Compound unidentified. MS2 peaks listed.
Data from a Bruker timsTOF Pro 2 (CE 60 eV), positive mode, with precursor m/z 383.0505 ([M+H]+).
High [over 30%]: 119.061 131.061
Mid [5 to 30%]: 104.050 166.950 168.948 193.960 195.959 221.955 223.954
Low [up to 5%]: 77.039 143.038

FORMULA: C18H15BrN4O
SMILES: CN(Cc1nc2ccccc2[nH]1)C(=O)c1cc2cc(Br)ccc2[nH]1
